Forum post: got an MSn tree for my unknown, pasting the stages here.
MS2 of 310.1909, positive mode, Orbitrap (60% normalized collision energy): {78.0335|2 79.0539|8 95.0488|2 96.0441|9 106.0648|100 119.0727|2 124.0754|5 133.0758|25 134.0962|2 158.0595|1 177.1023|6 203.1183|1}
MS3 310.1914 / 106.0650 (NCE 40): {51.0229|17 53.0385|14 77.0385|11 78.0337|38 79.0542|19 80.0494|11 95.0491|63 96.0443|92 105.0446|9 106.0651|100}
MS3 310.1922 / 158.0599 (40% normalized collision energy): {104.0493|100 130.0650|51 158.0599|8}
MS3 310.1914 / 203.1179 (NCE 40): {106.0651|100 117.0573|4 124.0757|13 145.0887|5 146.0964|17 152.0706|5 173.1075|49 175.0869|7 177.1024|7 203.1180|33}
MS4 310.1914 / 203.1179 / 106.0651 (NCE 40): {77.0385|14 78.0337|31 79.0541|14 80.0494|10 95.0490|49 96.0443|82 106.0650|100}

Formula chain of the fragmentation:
C19H24N3O+, minus C12H16N2O gives C7H8N+
C19H24N3O+, minus C9H16N2 gives C10H8NO+
C19H24N3O+, minus C7H9N gives C12H15N2O+, minus C5H7NO gives C7H8N+
{"adduct": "[M+H]+", "formula": "C19H23N3O", "smiles": "CCc1cccnc1C(=O)N1CCN(c2cccc(C)c2)CC1"}
